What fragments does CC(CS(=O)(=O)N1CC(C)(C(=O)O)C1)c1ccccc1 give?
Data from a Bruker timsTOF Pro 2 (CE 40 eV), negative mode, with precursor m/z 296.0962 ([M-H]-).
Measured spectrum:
63.963  0.56 O2S-, 64.971  0.58 HO2S-, 85.030  0.05 C4H5O2-, 104.018  0.05 C3H6NOS-, 114.056  0.35 C5H8NO2-, 116.018  0.14 C4H6NOS-, 134.028  1.00 C4H8NO2S-
